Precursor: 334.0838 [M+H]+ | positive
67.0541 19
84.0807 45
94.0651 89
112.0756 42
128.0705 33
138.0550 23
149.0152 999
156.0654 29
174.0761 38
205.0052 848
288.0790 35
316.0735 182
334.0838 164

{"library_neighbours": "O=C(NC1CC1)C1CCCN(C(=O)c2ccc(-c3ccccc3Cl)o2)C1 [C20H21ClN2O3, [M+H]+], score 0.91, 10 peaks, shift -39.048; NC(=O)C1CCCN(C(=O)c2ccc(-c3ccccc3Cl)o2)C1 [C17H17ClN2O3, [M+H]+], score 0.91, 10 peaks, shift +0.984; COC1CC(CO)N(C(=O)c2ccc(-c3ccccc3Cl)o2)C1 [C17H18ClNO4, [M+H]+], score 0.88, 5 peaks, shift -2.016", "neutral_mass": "333.0768", "candidate_formulas": "C16H16NO5P (-0.3 ppm), C19H7N7 (+0.7 ppm), C17H16ClNO4 (-0.8 ppm), C13H17FNO6P (-3.7 ppm), C9H13FN7O4P (+4.4 ppm); 39 CHNOPSFCl formulas within 5 ppm", "formula": "C17H16ClNO4", "smiles": "O=C(O)C1CCCN(C(=O)c2ccc(-c3ccccc3Cl)o2)C1", "instrument": "Orbitrap ID-X", "collision_energy": "NCE 20/30/60 merged"}
